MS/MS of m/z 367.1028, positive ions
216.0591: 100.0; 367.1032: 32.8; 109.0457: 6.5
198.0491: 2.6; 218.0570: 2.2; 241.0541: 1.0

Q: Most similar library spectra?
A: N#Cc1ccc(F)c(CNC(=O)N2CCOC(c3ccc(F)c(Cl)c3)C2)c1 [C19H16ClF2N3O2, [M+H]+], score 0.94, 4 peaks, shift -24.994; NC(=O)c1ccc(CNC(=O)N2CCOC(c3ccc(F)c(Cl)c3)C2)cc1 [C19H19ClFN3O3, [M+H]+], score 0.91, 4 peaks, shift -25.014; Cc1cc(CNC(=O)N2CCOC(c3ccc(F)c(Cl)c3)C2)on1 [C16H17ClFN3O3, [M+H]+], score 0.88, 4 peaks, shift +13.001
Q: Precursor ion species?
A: [M+H]+
Q: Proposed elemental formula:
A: C18H17ClF2N2O2
Q: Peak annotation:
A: 216.0591 C10H12ClFNO+
Q: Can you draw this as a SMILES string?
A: O=C(NCc1ccccc1F)N1CCOC(c2ccc(F)c(Cl)c2)C1
Q: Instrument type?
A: Bruker timsTOF Pro 2
Q: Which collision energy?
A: 20 eV
Q: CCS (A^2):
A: 183.8
